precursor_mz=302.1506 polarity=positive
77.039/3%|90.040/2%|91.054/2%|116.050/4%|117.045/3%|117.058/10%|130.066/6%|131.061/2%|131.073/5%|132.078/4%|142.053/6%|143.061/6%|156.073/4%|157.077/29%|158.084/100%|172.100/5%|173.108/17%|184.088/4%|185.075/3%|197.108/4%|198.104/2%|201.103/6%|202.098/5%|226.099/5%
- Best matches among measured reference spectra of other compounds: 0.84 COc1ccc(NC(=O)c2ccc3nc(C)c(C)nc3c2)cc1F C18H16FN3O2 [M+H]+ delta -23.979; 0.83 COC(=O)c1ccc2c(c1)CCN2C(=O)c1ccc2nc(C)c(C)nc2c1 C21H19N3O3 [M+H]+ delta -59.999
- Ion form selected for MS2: [M+H]+
- Exact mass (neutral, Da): 301.1426
- Elemental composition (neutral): C16H19N3O3
- Key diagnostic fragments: 77.039 = phenyl
- Functional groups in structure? ester, amide, methoxy, benzene ring
- Structure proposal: COC(=O)C(C)(C)NC(=O)c1ccc2nc(C)c(C)nc2c1
- Which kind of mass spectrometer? Bruker timsTOF Pro 2
- Which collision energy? 60 eV
- CCS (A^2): 179.8
